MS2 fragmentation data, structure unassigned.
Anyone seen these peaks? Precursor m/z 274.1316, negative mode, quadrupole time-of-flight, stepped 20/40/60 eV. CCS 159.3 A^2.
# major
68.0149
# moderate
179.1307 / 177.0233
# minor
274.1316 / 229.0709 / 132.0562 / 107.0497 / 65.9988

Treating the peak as [M-H]- leaves a neutral of 274.1316 + 1.0073 = 275.1389 Da.
Taking C13H17N5O2 from the 12 candidates at 10 ppm (+2.4 ppm error, RDBE 8).
Taking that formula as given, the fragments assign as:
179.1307 C9H15N4-, loss of C4HNO2
132.0562 C7H6N3-, loss of C6H10N2O2
68.0149 C3H2NO-, loss of C10H14N4O
65.9988 C3NO-, loss of C10H16N4O
Substructure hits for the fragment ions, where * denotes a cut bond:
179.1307 *N1CCN(CC)C(c2ncc[nH]2)C1
68.0149 *c1ccon1
65.9988 *c1ccon1
Annotation: CCN1CCN(C(=O)c2ccon2)CC1c1ncc[nH]1, C13H17N5O2
